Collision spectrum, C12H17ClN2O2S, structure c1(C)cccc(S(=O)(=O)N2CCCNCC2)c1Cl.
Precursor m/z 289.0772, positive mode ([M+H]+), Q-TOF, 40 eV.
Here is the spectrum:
Peak m/z: 99.093 125.016 188.978 85.077 232.020 70.066 68.051 289.078 153.022 139.031 89.039
INTENSITY: 1000 405 161 129 75 60 56 31 26 26 24
ann: [C5H11N2+] - [C7H6ClO2S+] [C4H9N2+] [C9H11ClNO2S+] [C4H8N+] [C4H6N+] [C12H18ClN2O2S+] - - [C7H5+]
Collision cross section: 161.7
